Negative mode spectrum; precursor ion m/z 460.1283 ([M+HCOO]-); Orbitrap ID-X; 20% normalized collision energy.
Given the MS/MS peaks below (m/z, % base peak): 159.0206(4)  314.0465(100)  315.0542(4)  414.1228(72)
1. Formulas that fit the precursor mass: C21H22ClN3O4 (+0.5 ppm), C12H26N5O7PS (+2.5 ppm), C24H21ClF3N (-3.3 ppm); 84 CHNOPSFCl formulas within 5 ppm
2. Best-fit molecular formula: C21H22ClN3O4
3. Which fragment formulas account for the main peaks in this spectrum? 414.1228 C21H21ClN3O4-, 315.0542 C16H12ClN2O3-, 159.0206 C8H3N2O2-
4. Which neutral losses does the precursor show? CH2O2 (formic acid from the adduct) to 414.1228
5. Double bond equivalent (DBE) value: 12
6. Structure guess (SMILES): CC(Oc1ccccc1Cl)C(=O)Nc1ccc2onc(CN3CCOCC3)c2c1
